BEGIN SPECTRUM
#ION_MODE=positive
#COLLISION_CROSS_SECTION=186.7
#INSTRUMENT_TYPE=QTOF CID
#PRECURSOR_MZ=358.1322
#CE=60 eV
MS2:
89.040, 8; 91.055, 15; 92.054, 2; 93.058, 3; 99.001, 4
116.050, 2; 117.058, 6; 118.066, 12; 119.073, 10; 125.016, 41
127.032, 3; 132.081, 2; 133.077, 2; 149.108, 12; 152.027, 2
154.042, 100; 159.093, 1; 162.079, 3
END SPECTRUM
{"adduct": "[M+H]+", "candidate_formulas": "C14H17F2N5O4 (+0.2 ppm), C19H20ClN3O2 (+1.5 ppm), C18H25Cl2NO2 (-3.7 ppm), C13H22ClF2N3O4 (-4.9 ppm); 73 CHNOPSFCl formulas within 10 ppm", "formula": "C19H20ClN3O2", "fragments": "154.042 C8H9ClN+; 125.016 C7H6Cl+; 119.073 C8H9N+; 118.066 C8H8N+; 117.058 C8H7N+; 93.058 C6H7N+; 91.055 C7H7+; 89.040 C7H5+", "diagnostic_ions": "125.016 = chlorobenzyl", "smiles": "Cc1c(Cl)cccc1NCC(=O)N1c2ccccc2NC(=O)C1(C)C"}
